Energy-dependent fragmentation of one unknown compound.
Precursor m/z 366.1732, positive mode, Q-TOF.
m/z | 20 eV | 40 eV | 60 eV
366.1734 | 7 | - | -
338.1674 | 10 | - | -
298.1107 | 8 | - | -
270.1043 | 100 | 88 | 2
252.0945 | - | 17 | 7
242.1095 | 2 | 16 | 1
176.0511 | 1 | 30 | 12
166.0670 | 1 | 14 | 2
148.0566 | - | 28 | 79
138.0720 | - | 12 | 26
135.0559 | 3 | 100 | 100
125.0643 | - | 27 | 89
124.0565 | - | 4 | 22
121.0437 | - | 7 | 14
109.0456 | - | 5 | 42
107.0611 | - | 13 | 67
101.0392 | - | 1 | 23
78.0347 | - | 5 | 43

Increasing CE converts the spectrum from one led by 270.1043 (C15H13FN3O+) to one led by 135.0559 (C7H7N2O+).
Q: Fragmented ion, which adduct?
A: [M+H]+
Q: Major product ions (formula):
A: 270.1043 C15H13FN3O+, 135.0559 C7H7N2O+, 109.0456 C7H6F+
Q: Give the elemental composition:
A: C20H20FN5O
Q: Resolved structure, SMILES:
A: Cc1cc(F)ccc1-n1cc(C(=O)N(c2ccccn2)C2CCCC2)nn1
